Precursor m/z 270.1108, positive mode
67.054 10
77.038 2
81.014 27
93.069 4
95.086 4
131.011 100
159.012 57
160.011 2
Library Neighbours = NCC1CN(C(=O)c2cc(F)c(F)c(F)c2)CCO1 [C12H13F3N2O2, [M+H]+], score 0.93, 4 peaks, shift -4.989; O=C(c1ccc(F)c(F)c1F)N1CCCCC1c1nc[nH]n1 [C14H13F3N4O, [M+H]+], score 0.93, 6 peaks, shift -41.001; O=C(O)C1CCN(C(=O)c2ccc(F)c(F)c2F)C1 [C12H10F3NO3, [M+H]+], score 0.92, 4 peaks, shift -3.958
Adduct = [M+H-H2O]+
Candidate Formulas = C6H19Cl2N9 (+0.1 ppm), C17H18FNS (-1.1 ppm), C14H16F3NO2 (+2.7 ppm), C8H18FN3O7 (+4.2 ppm), C9H17N7O2S (-8.2 ppm); 32 CHNOPSFCl formulas within 10 ppm
Formula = C14H16F3NO2
Precursor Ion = C14H15F3NO+
Diagnostic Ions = 77.038 = phenyl
Smiles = O=C(NCC(O)C1CCCC1)c1cc(F)c(F)c(F)c1
Instrument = Bruker timsTOF Pro 2
Collision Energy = 60 eV
Ccs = 157.1
